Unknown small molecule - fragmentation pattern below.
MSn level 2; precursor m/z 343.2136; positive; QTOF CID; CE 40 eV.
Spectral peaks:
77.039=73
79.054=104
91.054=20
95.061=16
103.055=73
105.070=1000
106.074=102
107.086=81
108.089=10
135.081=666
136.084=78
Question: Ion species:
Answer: [M+H]+
Question: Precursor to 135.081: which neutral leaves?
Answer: C10H16N4O
Question: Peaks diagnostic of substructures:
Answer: 91.054 = benzyl/tropylium, 77.039 = phenyl
Question: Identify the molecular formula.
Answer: C19H26N4O2
Question: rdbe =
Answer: 9
Question: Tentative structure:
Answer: O(C)c1ccc(C)cc1CNC1CCC(=O)N(C)C1c1ccnn1C
